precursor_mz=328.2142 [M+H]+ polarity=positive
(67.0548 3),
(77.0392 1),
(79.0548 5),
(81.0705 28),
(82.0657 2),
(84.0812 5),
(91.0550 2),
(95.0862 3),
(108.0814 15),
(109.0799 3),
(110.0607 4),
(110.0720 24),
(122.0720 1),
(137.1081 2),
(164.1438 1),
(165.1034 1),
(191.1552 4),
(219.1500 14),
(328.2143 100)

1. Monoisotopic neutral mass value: 327.2059
2. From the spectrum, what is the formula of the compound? C18H25N5O
3. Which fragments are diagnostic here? 84.0812 = tetrahydropyridinium (piperidine type)
4. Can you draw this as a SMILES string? CN(c1cccnn1)C1CCN(C(=O)C2(C#N)CCCCC2)CC1
5. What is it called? 1-{4-[methyl(pyridazin-3-yl)amino]piperidine-1-carbonyl}cyclohexane-1-carbonitrile
6. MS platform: Bruker timsTOF Pro 2
7. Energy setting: stepped 20/40/60 eV
8. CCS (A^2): 179.0
